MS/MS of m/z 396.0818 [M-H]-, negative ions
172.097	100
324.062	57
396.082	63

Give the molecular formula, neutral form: C18H24BrNO4. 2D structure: c1(CCC(=O)N(CCC(=O)O)C2CCOCC2)ccc(Br)c(C)c1. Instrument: Bruker timsTOF Pro 2. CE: 20 eV. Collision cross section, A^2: 190.4.
